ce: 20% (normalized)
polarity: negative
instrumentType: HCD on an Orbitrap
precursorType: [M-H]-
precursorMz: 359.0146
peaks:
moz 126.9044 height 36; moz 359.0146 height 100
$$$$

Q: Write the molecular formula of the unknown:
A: C14H17IO3
Q: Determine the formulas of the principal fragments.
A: 126.9044 I-
Q: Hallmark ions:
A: 126.9044 = iodide
Q: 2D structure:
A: COC(=O)C(C)C(c1ccc(I)c(O)c1)C1CC1
